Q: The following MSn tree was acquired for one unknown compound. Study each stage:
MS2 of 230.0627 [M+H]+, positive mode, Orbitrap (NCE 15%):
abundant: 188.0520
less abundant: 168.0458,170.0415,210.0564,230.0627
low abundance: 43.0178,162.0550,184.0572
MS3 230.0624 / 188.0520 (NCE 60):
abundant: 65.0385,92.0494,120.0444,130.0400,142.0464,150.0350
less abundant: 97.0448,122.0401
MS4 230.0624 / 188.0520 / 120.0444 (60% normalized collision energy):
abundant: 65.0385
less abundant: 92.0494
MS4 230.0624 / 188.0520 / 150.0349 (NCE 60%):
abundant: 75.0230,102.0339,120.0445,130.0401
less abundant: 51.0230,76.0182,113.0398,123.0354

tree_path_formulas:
C10H10F2NO3+, minus C2H2O gives C8H8F2NO2+, minus CH2F2O gives C7H6NO+
C10H10F2NO3+, minus C2H2O gives C8H8F2NO2+, minus FH3O gives C8H5FNO+
FORMULA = C10H9F2NO3
SMILES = CC(=O)Nc1ccccc1C(F)(F)C(=O)O
